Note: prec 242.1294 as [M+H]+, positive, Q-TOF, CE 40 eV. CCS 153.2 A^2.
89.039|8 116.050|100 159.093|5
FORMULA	C14H15N3O
PRECURSOR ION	C14H16N3O+
FRAGMENTS	159.093 C10H11N2+; 116.050 C8H6N+; 89.039 C7H5+
SMILES	Cc1cc(CN(C)Cc2ccccc2C#N)no1
